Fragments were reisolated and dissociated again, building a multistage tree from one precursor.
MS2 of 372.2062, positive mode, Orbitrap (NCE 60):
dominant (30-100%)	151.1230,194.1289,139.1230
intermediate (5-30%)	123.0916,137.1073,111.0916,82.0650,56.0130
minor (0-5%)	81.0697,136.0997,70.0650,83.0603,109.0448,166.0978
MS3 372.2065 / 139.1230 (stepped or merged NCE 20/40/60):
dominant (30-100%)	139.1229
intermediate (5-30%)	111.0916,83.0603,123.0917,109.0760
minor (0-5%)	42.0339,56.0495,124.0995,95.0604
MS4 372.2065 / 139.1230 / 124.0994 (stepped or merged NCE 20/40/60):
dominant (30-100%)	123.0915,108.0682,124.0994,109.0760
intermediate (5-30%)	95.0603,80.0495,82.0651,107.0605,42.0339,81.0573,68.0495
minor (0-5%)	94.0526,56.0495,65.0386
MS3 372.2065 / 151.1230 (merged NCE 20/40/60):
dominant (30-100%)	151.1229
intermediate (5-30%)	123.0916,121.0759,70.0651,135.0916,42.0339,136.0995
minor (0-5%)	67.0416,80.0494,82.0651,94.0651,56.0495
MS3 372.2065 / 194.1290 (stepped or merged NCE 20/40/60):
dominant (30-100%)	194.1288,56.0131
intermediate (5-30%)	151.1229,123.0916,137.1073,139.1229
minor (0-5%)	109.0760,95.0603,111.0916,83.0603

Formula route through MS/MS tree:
C16H30N5O3S+, minus C8H15N3O3S gives C8H15N2+, minus CH3 gives C7H12N2+
C16H30N5O3S+, minus C7H15N3O3S gives C9H15N2+
C16H30N5O3S+, minus C6H14N2O2S gives C10H16N3O+
1. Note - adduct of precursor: [M+H]+
2. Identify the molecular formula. C16H29N5O3S
3. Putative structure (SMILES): CCc1nn(C)c(CC)c1CNC(=O)N1CCC(CS(N)(=O)=O)CC1
